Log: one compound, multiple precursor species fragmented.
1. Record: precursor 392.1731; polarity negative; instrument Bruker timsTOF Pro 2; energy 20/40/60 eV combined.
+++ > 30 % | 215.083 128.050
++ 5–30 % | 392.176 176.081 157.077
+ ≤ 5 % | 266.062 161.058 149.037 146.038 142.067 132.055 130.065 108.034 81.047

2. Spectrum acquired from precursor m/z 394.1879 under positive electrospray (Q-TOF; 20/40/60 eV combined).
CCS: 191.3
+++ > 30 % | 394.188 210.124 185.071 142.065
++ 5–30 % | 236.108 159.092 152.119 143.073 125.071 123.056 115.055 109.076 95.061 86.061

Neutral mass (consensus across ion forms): 393.1804 from 392.1731 as [M-H]-, 393.1806 from 394.1879 as [M+H]+
Question: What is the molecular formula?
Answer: C21H23N5O3
Question: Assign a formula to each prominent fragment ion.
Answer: from the [M+H]+ precursor, 210.124 C10H16N3O2+; 185.071 C11H9N2O+; 143.073 C10H9N+; 142.065 C10H8N+; 109.076 C6H9N2+
Question: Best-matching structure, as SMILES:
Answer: CCN1C(=O)COC(C(=O)NCc2cnc3ccccc3c2)C1c1cnn(C)c1
Question: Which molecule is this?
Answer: rac-(2R,3S)-4-ethyl-3-(1-methyl-1H-pyrazol-4-yl)-5-oxo-N-[(quinolin-3-yl)methyl]morpholine-2-carboxamide
